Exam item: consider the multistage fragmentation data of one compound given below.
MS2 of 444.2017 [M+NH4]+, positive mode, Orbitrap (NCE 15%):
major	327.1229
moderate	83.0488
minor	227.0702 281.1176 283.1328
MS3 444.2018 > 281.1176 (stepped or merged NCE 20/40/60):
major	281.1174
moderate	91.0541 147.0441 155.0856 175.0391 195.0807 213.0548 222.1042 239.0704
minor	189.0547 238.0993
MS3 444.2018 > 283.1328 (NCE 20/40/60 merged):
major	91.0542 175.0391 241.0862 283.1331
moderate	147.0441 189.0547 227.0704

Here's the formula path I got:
C24H30NO7+ -(C6H13NO4)-> C18H17O3+
C24H30NO7+ -(C6H11NO4)-> C18H19O3+
Suggest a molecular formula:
C24H26O7
What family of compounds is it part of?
Coumarins and derivatives / Pyranocoumarins
Best-matching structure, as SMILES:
CC(C)=CC(=O)OC1c2c(ccc3ccc(=O)oc23)OC(C)(C)C1OC(=O)C=C(C)C
Any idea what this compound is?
[8,8-dimethyl-9-(3-methylbut-2-enoyloxy)-2-oxo-9,10-dihydropyrano[2,3-f]chromen-10-yl] 3-methylbut-2-enoate
Where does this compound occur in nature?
Glehnia littoralis
